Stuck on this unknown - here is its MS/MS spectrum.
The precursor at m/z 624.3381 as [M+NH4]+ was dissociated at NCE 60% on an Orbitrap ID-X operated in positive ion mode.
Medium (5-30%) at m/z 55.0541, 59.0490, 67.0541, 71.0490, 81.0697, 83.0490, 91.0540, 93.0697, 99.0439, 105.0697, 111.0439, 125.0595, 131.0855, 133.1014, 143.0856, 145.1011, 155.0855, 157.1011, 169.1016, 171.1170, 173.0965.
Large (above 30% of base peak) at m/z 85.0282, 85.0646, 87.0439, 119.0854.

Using [M+NH4]+, the arithmetic 624.3381 - 18.0338 gives 606.3043 Da for M.
229 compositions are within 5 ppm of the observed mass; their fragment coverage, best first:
C35H49Cl2FO3 0.0 ppm, 100%
C27H43N8O6P -0.1 ppm, 100%
C28H43ClN8O5 -0.4 ppm, 100%
C32H46O11 +0.4 ppm, 100%
Tie-break: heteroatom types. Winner C32H46O11 (+0.4 ppm, RDBE 10); runner-up C35H49Cl2FO3 needs more element kinds.
Key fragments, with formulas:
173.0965 C12H13O+, loss of C20H37NO10
145.1011 C11H13+, loss of C21H37NO11
119.0854 C9H11+, loss of C23H39NO11
111.0439 C6H7O2+, loss of C26H43NO9
87.0439 C4H7O2+, loss of C28H43NO9
85.0646 C5H9O+, loss of C27H41NO10
85.0282 C4H5O2+, loss of C28H45NO9
83.0490 C5H7O+, loss of C27H43NO10
55.0541 C4H7+, loss of C28H43NO11
These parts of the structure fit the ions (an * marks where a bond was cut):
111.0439 *CC(*)C1=CC(=O)OC1
87.0439 *CC(*)OC(C)=O
85.0282 *C1=CC(=O)OC1
The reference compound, COC1C(O)C(C)OC(OC2C=C3C(OC(C)=O)CC4(O)C(CCC5(C)C(C6=CC(=O)OC6)CCC54O)C3(C)CC2)C1O, has the formula C32H46O11.
What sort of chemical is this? Steroids and steroid derivatives / Steroidal glycosides
